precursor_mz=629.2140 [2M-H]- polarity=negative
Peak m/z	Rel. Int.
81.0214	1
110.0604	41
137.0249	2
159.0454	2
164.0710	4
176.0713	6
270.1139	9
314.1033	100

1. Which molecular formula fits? C17H17NO5
2. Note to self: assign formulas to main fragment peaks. 314.1033 C17H16NO5-, 270.1139 C16H16NO3-, 176.0713 C10H10NO2-, 164.0710 C9H10NO2-, 110.0604 C6H8NO-
3. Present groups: carboxylic acid, amide, benzene ring, furan
4. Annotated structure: Cc1oc(CNC(=O)C2COc3ccccc3C2)cc1C(=O)O
5. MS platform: Bruker timsTOF Pro 2
6. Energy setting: 40 eV
7. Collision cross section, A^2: 252.0
